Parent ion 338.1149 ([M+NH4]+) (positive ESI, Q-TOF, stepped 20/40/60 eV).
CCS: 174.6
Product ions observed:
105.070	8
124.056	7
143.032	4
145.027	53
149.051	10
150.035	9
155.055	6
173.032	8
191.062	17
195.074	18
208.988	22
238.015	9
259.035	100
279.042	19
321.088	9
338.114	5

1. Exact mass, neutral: 320.0806
2. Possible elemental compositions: C13H15F3N2O2S (+1.4 ppm), C8H11ClF2N10 (-4.4 ppm), C10H22ClFN2O2S2 (+4.8 ppm), C8H18F2N4O3S2 (+7.0 ppm); 81 CHNOPSFCl formulas within 10 ppm
3. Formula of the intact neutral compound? C13H15F3N2O2S
4. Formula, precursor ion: C13H19F3N3O2S+
5. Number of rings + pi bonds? 6
6. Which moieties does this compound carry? nitrile; sulfonamide; benzene ring; trifluoromethyl
7. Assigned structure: CC(C)N(CCC#N)S(=O)(=O)c1ccc(C(F)(F)F)cc1
